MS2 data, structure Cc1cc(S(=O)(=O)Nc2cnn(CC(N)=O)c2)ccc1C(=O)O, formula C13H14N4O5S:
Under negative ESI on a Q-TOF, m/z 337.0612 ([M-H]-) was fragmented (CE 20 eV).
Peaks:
155.0172 <18> "C7H7O2S-"; 235.0418 <10>; 250.0656 <100> "C11H12N3O2S-"; 293.0719 <90> "C12H13N4O3S-"; 337.0617 <55> "C13H13N4O5S-"
